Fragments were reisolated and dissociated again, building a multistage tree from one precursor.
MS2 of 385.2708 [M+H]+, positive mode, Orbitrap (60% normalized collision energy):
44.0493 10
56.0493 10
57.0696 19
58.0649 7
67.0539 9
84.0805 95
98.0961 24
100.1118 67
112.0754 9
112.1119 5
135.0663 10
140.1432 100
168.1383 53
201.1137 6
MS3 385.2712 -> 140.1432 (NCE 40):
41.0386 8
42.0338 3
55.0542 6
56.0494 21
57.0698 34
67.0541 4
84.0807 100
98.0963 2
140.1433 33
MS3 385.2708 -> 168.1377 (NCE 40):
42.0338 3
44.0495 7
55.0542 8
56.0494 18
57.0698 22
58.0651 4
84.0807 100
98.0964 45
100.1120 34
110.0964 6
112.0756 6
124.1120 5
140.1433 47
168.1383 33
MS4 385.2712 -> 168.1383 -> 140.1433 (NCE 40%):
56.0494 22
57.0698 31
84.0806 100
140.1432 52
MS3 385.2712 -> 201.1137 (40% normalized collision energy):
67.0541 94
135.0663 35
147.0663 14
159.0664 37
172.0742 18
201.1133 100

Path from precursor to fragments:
C21H33N6O+ -(C12H15N5O)-> C9H18N+
C21H33N6O+ -(C11H15N5)-> C10H18NO+ -(CO)-> C9H18N+
C21H33N6O+ -(C10H20N2O)-> C11H13N4+
MolecularFormula: C21H32N6O
Which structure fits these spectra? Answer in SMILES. CC(C)CN1CCCC(C(=O)NCC(Nc2ncnn3cccc23)C2CC2)C1
